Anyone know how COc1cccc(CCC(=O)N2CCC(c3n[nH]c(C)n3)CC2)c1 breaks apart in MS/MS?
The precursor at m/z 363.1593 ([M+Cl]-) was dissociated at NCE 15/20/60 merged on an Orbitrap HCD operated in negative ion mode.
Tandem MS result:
165.1141=387 327.1374=396 327.1817=999
